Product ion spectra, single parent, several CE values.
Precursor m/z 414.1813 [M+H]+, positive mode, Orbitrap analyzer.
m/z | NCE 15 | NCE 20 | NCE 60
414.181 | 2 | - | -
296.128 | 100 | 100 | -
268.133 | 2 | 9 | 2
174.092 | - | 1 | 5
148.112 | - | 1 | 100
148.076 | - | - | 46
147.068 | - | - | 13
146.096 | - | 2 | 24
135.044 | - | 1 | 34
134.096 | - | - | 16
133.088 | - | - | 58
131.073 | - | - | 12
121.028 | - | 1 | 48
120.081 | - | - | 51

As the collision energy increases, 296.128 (C18H18NO3+) gives way to 148.112 (C10H14N+) as the dominant ion.
Fragments: 296.128 C18H18NO3+; 148.112 C10H14N+; 148.076 C9H10NO+; 147.068 C9H9NO+; 146.096 C10H12N+; 135.044 C8H7O2+; 134.096 C9H12N+; 133.088 C9H11N+
Formula: C25H23N3O3
Smiles: CCc1cccc(C)c1NC(=O)COc1ccccc1C(=O)Nc1ccc(C#N)cc1
